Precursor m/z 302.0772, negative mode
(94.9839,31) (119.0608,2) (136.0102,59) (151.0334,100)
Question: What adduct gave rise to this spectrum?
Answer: [M-H]-
Question: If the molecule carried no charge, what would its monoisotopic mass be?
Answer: 303.0842
Question: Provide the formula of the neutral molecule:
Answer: C15H14FN3OS
Question: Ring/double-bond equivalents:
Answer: 10
Question: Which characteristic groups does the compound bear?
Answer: amide; benzene ring; thiophene; pyrazole; aryl fluoride
Question: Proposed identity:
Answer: N-[(4-fluorophenyl)methyl]-1,3-dimethyl-1H-thieno[2,3-c]pyrazole-5-carboxamide
Question: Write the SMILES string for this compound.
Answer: Cc1nn(C)c2sc(C(=O)NCc3ccc(F)cc3)cc12
Question: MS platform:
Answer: Bruker timsTOF Pro 2
Question: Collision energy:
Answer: 40 eV
Question: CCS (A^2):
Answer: 175.7
